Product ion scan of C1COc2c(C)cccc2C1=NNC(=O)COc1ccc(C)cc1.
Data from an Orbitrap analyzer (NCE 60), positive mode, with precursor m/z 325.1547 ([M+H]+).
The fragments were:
(91.0540,17%) = C7H7+;
(105.0696,18%) = C8H9+;
(107.0489,14%) = C7H7O+;
(132.0442,27%) = C8H6NO+;
(133.0520,21%) = C8H7NO+;
(133.0645,15%) = C9H9O+;
(159.0676,16%) = C10H9NO+;
(160.0755,90%) = C10H10NO+;
(161.0834,20%) = C10H11NO+;
(175.0865,100%) = C10H11N2O+;
(189.1021,27%) = C11H13N2O+;
(190.0735,14%) = C10H10N2O2+
